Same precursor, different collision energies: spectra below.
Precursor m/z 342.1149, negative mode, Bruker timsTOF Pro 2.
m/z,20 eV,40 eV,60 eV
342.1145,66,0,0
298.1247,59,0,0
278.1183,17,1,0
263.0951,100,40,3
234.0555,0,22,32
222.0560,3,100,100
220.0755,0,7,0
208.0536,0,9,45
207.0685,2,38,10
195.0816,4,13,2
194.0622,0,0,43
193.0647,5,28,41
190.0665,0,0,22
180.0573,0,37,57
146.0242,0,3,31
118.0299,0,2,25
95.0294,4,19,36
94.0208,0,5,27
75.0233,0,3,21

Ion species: [M-H]-. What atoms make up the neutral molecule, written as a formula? C19H18FNO4. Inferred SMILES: COc1ccccc1CN(C(=O)c1ccc(C(=O)O)cc1F)C1CC1.
